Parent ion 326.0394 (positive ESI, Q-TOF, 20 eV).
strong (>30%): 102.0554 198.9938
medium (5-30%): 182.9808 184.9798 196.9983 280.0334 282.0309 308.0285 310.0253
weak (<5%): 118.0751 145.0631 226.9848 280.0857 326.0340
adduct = [M+H]+
formula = C14H16BrNO3
smiles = Cc1cc(CCC(=O)NC2(C(=O)O)CC2)ccc1Br
